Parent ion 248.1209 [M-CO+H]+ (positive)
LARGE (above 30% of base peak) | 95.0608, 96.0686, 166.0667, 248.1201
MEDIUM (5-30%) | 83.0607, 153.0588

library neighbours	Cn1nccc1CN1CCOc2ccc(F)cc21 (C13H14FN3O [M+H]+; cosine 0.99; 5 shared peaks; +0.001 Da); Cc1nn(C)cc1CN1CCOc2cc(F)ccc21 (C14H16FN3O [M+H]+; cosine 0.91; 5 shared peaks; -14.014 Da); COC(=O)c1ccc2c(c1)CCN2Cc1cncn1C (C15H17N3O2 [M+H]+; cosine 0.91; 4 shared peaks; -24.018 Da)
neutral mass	275.1092
candidate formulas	C14H17N3OS (-2.5 ppm), C16H18ClNO (+3.1 ppm), C15H18NO2P (+3.7 ppm), C11H18ClF4N (+7.8 ppm); 24 CHNOPSFCl formulas within 10 ppm
formula	C14H17N3OS
fragments	96.0686 C5H8N2+, 95.0608 C5H7N2+, 83.0607 C4H7N2+
smiles	Cc1cn2c(n1)CCC(NC(=O)Cc1cccs1)C2
instrument	Bruker timsTOF Pro 2
collision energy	20 eV
ccs	156.4
